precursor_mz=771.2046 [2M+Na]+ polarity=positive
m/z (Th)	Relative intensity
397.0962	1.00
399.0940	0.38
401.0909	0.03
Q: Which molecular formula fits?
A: C16H23ClN2O4S
Q: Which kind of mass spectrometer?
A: Bruker timsTOF Pro 2
Q: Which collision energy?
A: 40 eV
Q: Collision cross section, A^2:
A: 250.5
